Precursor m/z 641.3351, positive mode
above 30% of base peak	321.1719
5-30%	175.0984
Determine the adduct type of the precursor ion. [2M+H]+
Calculate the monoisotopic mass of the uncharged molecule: 320.1637
What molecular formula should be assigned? C19H20N4O
Product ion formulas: 321.1719 C19H21N4O+; 175.0984 C9H11N4+
Can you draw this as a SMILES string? CCc1ccc(CC(=O)Nc2cccc(-c3n[nH]c(C)n3)c2)cc1
Instrument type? Bruker timsTOF Pro 2
CE: 20/40/60 eV combined
Collision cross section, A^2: 252.8
